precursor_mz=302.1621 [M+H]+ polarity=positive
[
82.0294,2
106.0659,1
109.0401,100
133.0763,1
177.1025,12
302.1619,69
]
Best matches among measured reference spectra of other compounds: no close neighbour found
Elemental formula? C15H19N5O2
Annotated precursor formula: C15H20N5O2+
Assign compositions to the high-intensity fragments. 177.1025 C10H13N2O+; 109.0401 C5H5N2O+
In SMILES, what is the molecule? Cn1cc(C(=O)NCc2cccc(N3CCOCC3)n2)cn1
So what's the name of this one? 1-methyl-N-{[6-(morpholin-4-yl)pyridin-2-yl]methyl}-1H-pyrazole-4-carboxamide
Instrument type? Bruker timsTOF Pro 2
CE: 20/40/60 eV combined
